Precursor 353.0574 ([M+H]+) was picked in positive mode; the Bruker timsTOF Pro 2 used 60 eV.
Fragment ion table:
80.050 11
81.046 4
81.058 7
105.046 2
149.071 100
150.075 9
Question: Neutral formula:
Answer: C15H14Cl2N4O2
Question: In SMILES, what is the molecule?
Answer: Cn1nc(C(=O)Nc2cc(C(N)=O)c(Cl)cc2Cl)cc1C1CC1
